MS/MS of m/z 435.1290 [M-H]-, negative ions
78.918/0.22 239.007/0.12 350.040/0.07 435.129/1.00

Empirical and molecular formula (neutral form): C21H29BrN2O3
Any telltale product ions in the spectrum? 78.918 = bromide
Functional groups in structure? amide; lactam; benzene ring; aryl bromide
Structure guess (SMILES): CC(C)CN1CC(C(=O)NCC2(c3ccc(Br)cc3)CCOCC2)CC1=O
Instrument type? Orbitrap ID-X
Collision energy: 20% (normalized)
